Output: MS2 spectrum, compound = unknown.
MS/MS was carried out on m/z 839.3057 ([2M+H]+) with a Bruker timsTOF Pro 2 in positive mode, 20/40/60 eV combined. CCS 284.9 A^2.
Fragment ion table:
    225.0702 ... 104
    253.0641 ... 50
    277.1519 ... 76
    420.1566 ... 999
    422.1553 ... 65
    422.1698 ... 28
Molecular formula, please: C18H24F3N3O3S. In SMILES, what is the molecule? O=C(NC1CCC(C(F)(F)F)CC1)C1CCN(S(=O)(=O)c2cccnc2)CC1.
